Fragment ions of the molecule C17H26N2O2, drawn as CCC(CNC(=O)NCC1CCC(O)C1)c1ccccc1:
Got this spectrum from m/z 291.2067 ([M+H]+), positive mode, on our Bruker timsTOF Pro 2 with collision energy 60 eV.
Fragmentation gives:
91.055 : 1.00, 81.071 : 0.52, 79.055 : 0.26, 77.039 : 0.06, 65.039 : 0.03, 98.097 : 0.03
Ion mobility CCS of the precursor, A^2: 169.4
